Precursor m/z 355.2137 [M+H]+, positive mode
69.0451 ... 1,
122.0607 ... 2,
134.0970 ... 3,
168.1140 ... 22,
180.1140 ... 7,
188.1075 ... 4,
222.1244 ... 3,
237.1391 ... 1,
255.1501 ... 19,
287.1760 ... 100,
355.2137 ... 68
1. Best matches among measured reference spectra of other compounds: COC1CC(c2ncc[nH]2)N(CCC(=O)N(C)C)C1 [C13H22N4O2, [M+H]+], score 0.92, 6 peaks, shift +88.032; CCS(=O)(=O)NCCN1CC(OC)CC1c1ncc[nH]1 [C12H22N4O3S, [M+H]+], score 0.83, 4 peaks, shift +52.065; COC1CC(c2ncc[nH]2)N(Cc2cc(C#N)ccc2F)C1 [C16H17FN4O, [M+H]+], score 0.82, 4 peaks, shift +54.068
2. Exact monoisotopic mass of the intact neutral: 354.2056
3. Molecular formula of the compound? C20H26N4O2
4. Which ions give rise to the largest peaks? 287.1760 C17H23N2O2+; 255.1501 C16H19N2O+; 188.1075 C12H14NO+; 180.1140 C9H14N3O+; 168.1140 C8H14N3O+
5. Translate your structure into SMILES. COC1CC(c2ncc[nH]2)N(CCC(=O)N2CCCc3ccccc32)C1
6. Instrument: Bruker timsTOF Pro 2
7. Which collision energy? 20 eV
8. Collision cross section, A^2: 187.6
